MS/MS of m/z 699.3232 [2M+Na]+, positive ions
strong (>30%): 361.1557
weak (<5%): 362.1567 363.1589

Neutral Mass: 338.1664
Formula: C17H26N2O3S
Fragments: 361.1557 C17H26N2NaO3S+
Instrument: Bruker timsTOF Pro 2
Collision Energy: stepped 20/40/60 eV
Ccs: 263.5
